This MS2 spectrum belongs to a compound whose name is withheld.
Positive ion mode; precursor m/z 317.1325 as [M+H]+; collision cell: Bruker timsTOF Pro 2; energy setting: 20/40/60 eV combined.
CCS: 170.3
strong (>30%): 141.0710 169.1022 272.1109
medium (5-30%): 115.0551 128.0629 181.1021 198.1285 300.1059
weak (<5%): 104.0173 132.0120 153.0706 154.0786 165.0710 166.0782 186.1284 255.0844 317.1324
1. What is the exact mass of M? 316.1245
2. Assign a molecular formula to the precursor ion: C17H21N2O2S+
3. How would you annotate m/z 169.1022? C13H13+
4. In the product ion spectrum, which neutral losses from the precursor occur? CH3NO (formamide (or NH3 + CO)) to 272.1109
5. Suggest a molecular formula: C17H20N2O2S
6. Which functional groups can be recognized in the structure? amide; thioether; benzene ring
7. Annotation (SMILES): CC(Cc1ccc2ccccc2c1)NC(=O)CSCC(N)=O
8. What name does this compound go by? 2-[(carbamoylmethyl)sulfanyl]-N-[1-(naphthalen-2-yl)propan-2-yl]acetamide
